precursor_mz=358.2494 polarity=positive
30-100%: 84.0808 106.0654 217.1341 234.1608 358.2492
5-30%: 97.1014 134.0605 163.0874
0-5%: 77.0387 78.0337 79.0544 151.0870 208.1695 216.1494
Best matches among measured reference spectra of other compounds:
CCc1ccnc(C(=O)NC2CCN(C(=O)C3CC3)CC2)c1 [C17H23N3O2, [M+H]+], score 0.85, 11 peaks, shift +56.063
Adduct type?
[M+H]+
Neutral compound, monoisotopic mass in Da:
357.2416
Composition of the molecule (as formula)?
C21H31N3O2
Assigned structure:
CCc1cccnc1C(=O)N1CCCC(NC(=O)CC2CCCCC2)C1
Instrument:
Bruker timsTOF Pro 2
CE:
20/40/60 eV combined
Collision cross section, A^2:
190.5
